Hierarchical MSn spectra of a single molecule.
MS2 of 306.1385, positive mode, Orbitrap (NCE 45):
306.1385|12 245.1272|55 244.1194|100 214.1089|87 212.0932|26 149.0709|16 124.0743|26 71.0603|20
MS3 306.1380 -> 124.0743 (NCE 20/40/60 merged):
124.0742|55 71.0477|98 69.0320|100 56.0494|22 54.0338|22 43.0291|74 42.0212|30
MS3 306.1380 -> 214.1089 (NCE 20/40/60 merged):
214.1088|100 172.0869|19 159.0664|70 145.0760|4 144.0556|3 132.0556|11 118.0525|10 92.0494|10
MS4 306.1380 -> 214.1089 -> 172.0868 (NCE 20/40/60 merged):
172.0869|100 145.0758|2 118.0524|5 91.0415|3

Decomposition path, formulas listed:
C14H20N5OS+ -(C9H12NOS)-> C5H8N4+
C14H20N5OS+ -(C3H8OS)-> C11H12N5+ -(CH2N2)-> C10H10N3+
{"adduct": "[M+H]+", "formula": "C14H19N5OS", "smiles": "CCSC(C)c1nc(N)nc(Nc2ccccc2OC)n1"}
